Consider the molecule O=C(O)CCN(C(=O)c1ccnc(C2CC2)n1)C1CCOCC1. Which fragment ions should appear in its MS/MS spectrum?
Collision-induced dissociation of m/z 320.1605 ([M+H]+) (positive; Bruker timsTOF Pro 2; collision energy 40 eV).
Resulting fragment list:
# INTENSE [over 30%]
121.076 [C7H9N2+]
# MODERATE [5 to 30%]
83.050 [C5H7O+], 119.061 [C7H7N2+], 164.082 [C8H10N3O+], 172.098 [C8H14NO3+], 176.083 [C9H10N3O+]
# FAINT [up to 5%]
112.076 [C6H10NO+], 120.069 [C7H8N2+], 137.071, 147.055 [C8H7N2O+], 236.103 [C11H14N3O3+]
CCS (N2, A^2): 178.5
